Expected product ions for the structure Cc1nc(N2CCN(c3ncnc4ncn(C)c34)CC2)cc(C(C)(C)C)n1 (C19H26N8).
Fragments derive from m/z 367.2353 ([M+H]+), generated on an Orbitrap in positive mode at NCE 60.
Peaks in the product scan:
- HIGH (>30%): 218.1654 [C13H20N3+], 202.1087 [C10H12N5+], 192.1494 [C11H18N3+], 176.0929 [C8H10N5+]
- MID (5-30%): 203.1418 [C12H17N3+], 177.1258 [C10H15N3+], 149.0817
